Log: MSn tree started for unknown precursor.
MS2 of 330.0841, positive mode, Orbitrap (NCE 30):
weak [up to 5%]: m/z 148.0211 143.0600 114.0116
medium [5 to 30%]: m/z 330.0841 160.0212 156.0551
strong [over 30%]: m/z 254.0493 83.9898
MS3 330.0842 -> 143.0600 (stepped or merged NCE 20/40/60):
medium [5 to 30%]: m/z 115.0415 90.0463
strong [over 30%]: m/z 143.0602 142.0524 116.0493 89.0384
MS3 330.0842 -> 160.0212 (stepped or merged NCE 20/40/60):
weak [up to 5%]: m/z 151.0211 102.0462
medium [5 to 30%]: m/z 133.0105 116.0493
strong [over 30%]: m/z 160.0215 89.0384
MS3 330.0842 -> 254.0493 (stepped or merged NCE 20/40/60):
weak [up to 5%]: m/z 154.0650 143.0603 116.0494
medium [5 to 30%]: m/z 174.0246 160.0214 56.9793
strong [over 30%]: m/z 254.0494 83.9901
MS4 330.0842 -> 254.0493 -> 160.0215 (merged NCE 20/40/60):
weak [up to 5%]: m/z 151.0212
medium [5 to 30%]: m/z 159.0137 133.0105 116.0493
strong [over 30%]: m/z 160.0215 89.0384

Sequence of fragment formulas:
C15H16N5S2+ -(C3H8S)-> C12H8N5S+
{"adduct": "[M+H]+", "formula": "C15H15N5S2", "smiles": "S(CCC)Cc1nnc2sc(-c3cc4ccccc4[nH]3)nn12"}
